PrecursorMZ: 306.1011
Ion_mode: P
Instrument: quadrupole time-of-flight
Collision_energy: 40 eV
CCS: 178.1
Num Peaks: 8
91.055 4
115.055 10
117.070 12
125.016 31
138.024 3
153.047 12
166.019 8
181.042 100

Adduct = [M+H]+
Formula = C15H16ClN3O2
Smiles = c1c(C(=O)Nc2cc(C)[nH]c(=O)n2)ccc(C(C)C)c1Cl
